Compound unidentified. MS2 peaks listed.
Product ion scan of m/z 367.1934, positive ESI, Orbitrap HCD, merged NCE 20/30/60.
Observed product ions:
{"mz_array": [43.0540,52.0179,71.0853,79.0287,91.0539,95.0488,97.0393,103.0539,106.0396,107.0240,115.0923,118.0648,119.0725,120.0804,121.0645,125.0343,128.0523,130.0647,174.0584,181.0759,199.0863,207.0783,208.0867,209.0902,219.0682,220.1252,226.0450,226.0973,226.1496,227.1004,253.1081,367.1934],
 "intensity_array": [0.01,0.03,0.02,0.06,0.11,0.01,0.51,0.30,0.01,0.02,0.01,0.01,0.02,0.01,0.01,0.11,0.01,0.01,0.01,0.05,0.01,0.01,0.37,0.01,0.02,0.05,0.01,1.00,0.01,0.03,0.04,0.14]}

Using [M+H-H2O]+, the arithmetic 367.1934 + 17.0033 gives 384.1967 Da for M.
Elemental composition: C19H25BN4O4, -0.5 ppm, RDBE 10.
Reading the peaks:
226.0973 C13H12N3O+, loss of C6H12BNO2
208.0867 C13H10N3+, loss of C6H14BNO3
103.0539 C8H7+, loss of C11H17BN4O3
91.0539 C7H7+, loss of C12H17BN4O3; benzyl/tropylium
79.0287 C4H3N2+, loss of C15H21BN2O3
Answer: Bortezomib; C19H25BN4O4; CC(C)CC(NC(=O)C(Cc1ccccc1)NC(=O)c1cnccn1)B(O)O
Can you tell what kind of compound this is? Amino acids, peptides, and analogues
